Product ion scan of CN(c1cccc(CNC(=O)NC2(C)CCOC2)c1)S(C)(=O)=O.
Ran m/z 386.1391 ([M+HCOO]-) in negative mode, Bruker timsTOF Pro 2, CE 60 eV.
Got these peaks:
high [over 30%] at m/z 76.970 [CHO2S-],159.057 [C9H7N2O-],160.060,161.073 [C9H9N2O-].
mid [5 to 30%] at m/z 78.985 [CH3O2S-].
low [up to 5%] at m/z 203.994.
